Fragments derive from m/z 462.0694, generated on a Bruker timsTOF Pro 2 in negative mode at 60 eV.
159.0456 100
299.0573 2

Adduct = [M+HCOO]-
Formula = C20H19NO5S2
Smiles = Cc1ccc2c(=O)cc(C(=O)N(Cc3cccs3)C3CCS(=O)(=O)C3)oc2c1
